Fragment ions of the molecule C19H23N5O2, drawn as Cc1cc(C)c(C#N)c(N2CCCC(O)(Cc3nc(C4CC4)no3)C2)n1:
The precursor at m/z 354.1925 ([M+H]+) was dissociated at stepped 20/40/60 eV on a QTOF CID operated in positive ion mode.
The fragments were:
**abundant [> 30 %]** 226.135 [C14H16N3+], 336.182 [C19H22N5O+], 354.193 [C19H24N5O2+]
**less abundant [5–30 %]** 131.061 [C8H7N2+], 148.088 [C8H10N3+], 160.088 [C9H10N3+], 186.104 [C11H12N3+], 210.105 [C13H12N3+], 211.111, 224.119 [C14H14N3+], 230.130 [C13H16N3O+], 241.146 [C14H17N4+]
CCS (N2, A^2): 188.6
